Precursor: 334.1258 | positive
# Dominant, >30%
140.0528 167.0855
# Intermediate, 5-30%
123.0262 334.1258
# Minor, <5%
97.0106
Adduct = [M+H-H2O]+
Candidate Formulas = C11H25ClF2N3O3P (+0.2 ppm), C21H21NO2S (-0.6 ppm), C8H20F3N7O3S (-2.7 ppm), C16H24F3NS2 (-3.2 ppm); 34 CHNOPSFCl formulas within 5 ppm
Formula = C21H21NO2S
Fragments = 167.0855 C13H11+; 140.0528 C7H10NS+; 123.0262 C7H7S+
Rdbe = 12
Groups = amide; alcohol; benzene ring; thiophene
Smiles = Cc1ccsc1C(O)CNC(=O)C(c1ccccc1)c1ccccc1
Instrument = Orbitrap ID-X
Collision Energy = 20% (normalized)
